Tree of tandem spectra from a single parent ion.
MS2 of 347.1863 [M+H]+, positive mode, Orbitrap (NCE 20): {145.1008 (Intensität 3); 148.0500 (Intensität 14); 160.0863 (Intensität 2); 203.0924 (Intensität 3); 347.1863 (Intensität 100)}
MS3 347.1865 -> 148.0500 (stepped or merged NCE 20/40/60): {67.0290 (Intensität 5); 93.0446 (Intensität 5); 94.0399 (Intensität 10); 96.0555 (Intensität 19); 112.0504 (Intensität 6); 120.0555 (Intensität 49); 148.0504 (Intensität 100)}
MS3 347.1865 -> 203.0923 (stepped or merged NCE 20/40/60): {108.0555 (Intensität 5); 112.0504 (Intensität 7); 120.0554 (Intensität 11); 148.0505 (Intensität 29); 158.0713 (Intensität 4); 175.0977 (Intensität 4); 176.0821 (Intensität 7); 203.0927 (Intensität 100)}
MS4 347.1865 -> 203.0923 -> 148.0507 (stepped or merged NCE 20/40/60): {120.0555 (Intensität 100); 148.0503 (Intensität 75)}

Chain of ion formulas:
C21H23N4O+ -(C14H17N)-> C7H6N3O+
C21H23N4O+ -(C11H12)-> C10H11N4O+ -(C3H5N)-> C7H6N3O+
1. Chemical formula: C21H22N4O
2. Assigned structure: Cc1ccccc1C1CC(N(C(=O)c2cnc3nccn3c2)C2CC2)C1
